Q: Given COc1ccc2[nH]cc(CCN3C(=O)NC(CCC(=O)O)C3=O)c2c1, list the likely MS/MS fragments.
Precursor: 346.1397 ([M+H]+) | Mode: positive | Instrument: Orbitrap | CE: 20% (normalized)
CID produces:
174.0913 999
346.1392 307
328.1290 265
217.0971 94
